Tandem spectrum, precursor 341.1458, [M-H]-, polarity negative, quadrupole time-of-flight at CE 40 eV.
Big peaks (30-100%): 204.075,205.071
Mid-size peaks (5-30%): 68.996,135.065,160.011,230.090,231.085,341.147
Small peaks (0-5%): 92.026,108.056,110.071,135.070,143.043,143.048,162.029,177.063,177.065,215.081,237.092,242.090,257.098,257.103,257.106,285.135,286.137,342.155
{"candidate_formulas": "C13H17F3N8 (+0.7 ppm), C14H22N4O6 (-2.5 ppm), C16H32Cl2OS (-5.9 ppm), C7H19F5N8O2 (-6.0 ppm); 55 CHNOPSFCl formulas within 10 ppm", "formula": "C13H17F3N8", "groups": "piperidine; pyrimidine; trifluoromethyl", "smiles": "[nH]1nnnc1C1CCCN(c2nc(N(C)C)cc(C(F)(F)F)n2)C1"}
